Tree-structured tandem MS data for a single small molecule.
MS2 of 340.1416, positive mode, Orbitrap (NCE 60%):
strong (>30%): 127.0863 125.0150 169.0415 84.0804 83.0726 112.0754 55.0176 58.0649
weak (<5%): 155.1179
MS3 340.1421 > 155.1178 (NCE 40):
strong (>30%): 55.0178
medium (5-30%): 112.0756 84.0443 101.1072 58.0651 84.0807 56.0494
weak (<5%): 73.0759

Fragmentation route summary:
C16H23ClN3O3+ -(C8H8ClNO2)-> C8H15N2O+
1. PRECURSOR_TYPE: [M+H]+
2. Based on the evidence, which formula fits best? C16H22ClN3O3
3. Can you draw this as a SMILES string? Cc1cc(Cl)ccc1OC(C)C(=O)N1CCCN(C(N)=O)CC1
